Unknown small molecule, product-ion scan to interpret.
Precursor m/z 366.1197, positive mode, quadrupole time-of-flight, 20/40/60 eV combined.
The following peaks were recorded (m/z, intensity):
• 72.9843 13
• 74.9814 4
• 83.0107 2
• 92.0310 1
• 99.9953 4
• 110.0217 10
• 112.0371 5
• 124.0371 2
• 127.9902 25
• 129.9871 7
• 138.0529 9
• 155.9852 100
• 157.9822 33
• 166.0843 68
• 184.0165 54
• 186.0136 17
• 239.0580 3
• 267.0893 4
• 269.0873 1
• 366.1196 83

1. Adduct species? [M+H]+
2. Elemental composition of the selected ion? C15H20ClF3N3O2+
3. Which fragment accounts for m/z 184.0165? C8H7ClNO2+
4. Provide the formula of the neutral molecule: C15H19ClF3N3O2
5. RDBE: 6
6. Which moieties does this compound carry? amide, tertiary amine, pyridine, piperidine, trifluoromethyl, aryl chloride
7. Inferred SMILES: CCOc1ncc(C(=O)NC2CCCN(CC(F)(F)F)C2)cc1Cl
8. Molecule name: 5-chloro-6-ethoxy-N-[1-(2,2,2-trifluoroethyl)piperidin-3-yl]pyridine-3-carboxamide
